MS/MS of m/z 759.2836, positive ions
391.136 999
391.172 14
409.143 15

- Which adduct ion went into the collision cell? [2M+Na]+
- Based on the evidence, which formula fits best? C17H19F3N4O2
- Instrument: Bruker timsTOF Pro 2
- Collision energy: 20 eV
- Collision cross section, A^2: 276.4
